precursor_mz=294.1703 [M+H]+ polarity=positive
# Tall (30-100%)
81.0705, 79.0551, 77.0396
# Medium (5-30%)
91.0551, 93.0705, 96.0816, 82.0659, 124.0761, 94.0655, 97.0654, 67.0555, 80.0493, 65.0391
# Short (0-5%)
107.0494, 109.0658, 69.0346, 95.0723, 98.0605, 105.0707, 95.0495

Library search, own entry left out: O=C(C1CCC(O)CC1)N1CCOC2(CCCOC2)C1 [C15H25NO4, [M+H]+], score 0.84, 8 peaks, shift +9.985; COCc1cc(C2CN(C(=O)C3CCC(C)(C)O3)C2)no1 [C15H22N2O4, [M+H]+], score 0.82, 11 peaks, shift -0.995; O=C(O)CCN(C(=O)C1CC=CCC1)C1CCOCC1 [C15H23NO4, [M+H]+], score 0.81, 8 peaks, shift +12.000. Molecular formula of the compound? C16H23NO4. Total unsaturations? 6. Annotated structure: O=C(O)C1CN(C(=O)C2CCC3CC32)CC1C1CCOC1. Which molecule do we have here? (3RS,4RS)-1-[(1RS&,2SR&,5SR&)-bicyclo[3.1.0]hexane-2-carbonyl]-4-(oxolan-3-yl)pyrrolidine-3-carboxylic acid. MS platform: Bruker timsTOF Pro 2. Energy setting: 60 eV. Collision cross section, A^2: 233.9.
